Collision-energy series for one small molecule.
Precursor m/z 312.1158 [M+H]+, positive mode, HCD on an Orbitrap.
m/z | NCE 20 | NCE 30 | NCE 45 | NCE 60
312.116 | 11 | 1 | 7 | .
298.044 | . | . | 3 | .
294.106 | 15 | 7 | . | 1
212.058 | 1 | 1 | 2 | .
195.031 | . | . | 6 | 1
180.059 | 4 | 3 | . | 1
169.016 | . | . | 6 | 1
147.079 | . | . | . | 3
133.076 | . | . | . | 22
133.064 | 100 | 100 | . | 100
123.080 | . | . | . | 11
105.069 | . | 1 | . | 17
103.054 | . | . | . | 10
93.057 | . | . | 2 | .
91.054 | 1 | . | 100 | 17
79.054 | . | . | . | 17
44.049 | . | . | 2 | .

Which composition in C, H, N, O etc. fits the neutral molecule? C17H17N3OS. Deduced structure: CCc1ccc(C(=O)Nc2cc(-c3ccn[nH]3)sc2C)cc1. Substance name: 4-ETHYL-N-[2-METHYL-5-(1H-PYRAZOL-5-YL)THIOPHEN-3-YL]BENZAMIDE.
